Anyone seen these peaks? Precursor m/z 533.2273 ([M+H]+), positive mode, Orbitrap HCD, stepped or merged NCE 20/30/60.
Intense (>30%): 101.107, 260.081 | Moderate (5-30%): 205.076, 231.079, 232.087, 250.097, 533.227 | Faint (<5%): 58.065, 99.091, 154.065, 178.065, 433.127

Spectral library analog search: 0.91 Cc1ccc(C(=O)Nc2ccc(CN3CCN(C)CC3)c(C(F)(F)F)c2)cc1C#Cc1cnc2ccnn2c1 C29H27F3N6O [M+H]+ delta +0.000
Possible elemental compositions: C29H27F3N6O (+0.3 ppm), C15H36N10O7S2 (-1.8 ppm), C15H33FN10O8S (+2.4 ppm), C18H29F5N8O5 (+3.6 ppm); 203 CHNOPSFCl formulas within 5 ppm
Chemical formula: C29H27F3N6O
Major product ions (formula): 433.127 C24H16F3N4O+, 260.081 C16H10N3O+, 232.087 C15H10N3+, 101.107 C5H13N2+
Any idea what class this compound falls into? Anilides
Functional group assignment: amide; tertiary amine; benzene ring; piperazine; imidazole; trifluoromethyl; alkyne
Name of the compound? Ponatinib
Elucidated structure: c1(CN2CCN(C)CC2)ccc(NC(=O)c2ccc(C)c(C#Cc3cnc4cccnn34)c2)cc1C(F)(F)F
